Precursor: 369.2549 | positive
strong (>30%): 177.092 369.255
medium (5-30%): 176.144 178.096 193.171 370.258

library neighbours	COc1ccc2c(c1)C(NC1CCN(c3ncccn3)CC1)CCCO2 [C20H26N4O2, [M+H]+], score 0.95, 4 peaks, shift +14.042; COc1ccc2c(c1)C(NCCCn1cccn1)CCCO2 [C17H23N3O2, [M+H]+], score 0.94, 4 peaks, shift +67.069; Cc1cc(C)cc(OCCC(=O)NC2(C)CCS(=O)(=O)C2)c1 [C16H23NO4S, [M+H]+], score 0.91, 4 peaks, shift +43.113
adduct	[M+H]+
candidate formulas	C22H37ClO2 (-1.6 ppm), C23H32N2O2 (+3.4 ppm), C15H37ClN6S (-3.4 ppm), C15H31F3N6O (-9.6 ppm); 31 CHNOPSFCl formulas within 10 ppm
formula	C23H32N2O2
fragments	193.171 C12H21N2+, 177.092 C11H13O2+, 176.144 C12H18N+
smiles	CC(NCc1ccccc1CN(C)C(C)C)c1ccc2c(c1)OCCCO2
instrument	Bruker timsTOF Pro 2
collision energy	20 eV
ccs	189.8
